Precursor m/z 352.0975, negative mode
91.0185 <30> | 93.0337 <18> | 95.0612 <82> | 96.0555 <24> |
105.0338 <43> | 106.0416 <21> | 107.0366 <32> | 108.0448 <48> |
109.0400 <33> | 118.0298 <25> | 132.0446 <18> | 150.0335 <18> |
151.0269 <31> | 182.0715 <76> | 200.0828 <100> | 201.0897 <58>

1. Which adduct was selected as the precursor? [M-H]-
2. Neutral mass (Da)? 353.1045
3. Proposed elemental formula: C15H19N3O5S
4. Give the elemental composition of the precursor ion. C15H18N3O5S-
5. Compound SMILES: CCCOc1ccc(C(=O)O)cc1NS(=O)(=O)c1c(C)cnn1C
6. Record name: 3-(1,4-dimethyl-1H-pyrazole-5-sulfonamido)-4-propoxybenzoic acid
7. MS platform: Bruker timsTOF Pro 2
8. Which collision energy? 60 eV
9. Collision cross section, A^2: 186.2
